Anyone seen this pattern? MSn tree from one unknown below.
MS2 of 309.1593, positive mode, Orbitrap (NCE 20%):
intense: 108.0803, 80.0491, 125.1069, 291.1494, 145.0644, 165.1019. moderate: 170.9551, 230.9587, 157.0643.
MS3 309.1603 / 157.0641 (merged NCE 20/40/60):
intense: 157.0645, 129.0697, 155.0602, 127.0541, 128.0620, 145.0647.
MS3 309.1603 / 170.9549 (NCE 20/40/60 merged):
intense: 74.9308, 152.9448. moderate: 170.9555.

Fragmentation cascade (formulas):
C19H21N2O2+, minus C8H12N2O gives C11H9O+
Give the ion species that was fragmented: [M+H]+. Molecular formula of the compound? C19H20N2O2. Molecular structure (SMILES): O=C(COc1ccc2ccccc2c1)NN=CC1CC=CCC1.
